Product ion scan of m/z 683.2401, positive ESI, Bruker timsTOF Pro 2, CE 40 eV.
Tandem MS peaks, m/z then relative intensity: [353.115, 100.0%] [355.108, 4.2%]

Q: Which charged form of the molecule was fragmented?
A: [2M+Na]+
Q: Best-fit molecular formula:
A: C14H22N2O5S
